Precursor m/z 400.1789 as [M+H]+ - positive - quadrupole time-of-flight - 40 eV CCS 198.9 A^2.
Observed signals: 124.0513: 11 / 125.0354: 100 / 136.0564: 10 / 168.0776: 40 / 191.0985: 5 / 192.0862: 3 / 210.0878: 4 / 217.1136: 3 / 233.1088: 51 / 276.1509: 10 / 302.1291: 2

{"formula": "C20H22FN5O3", "smiles": "n1c(C)c(C2COCCN2C(=O)c2cn(C)c(=O)[nH]2)c(C)n1-c1ccccc1F"}
